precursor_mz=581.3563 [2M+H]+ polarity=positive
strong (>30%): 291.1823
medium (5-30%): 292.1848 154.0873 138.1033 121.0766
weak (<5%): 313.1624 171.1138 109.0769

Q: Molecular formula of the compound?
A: C15H22N4O2
Q: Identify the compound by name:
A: 6-ethyl-4-{2H,4H,5H,6H,7H,8H-pyrazolo[4,3-c]azepine-5-carbonyl}piperidin-2-one
Q: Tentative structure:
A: CCC1CC(C(=O)N2CCCc3n[nH]cc3C2)CC(=O)N1
Q: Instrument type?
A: Bruker timsTOF Pro 2
Q: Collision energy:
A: 40 eV
Q: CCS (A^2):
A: 238.1
